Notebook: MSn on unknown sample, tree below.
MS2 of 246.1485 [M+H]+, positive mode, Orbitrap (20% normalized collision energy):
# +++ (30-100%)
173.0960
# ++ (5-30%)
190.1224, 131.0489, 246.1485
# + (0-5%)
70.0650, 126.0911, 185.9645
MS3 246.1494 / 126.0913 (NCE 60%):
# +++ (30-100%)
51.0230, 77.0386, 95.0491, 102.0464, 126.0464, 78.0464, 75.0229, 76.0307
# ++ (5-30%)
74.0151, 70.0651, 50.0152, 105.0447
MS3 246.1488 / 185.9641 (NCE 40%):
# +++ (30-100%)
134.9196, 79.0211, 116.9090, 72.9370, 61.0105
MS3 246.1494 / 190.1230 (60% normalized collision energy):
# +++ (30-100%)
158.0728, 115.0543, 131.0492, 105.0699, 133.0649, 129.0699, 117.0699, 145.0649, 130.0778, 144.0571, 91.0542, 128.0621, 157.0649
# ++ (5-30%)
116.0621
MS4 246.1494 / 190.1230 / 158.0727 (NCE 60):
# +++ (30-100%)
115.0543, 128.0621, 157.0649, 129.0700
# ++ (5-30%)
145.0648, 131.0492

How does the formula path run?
C15H20NO2+, minus C8H8O gives C7H12NO+
C15H20NO2+, minus C3H4O gives C12H16NO+, minus CH6N gives C11H10O+
Formula	C15H19NO2
Class	Organoheterocyclic compounds > Coumarans
Smiles	CCC(=O)NCC1CC1c1cccc2c1CCO2
Name	Tasimelteon
